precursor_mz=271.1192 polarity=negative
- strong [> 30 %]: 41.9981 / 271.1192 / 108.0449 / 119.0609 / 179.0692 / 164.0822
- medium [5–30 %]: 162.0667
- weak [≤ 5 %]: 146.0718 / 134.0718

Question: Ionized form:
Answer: [M-H]-
Question: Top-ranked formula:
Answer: C14H16N4O2
Question: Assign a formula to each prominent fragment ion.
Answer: 119.0609 C7H7N2-, 108.0449 C6H6NO-, 41.9981 CNO-
Question: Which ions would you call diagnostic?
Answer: 41.9981 = cyanate
Question: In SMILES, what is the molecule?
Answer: O=C(NOCc1cccnc1)C1CCCc2cn[nH]c21
Question: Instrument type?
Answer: Orbitrap ID-X
Question: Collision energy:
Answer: NCE 20
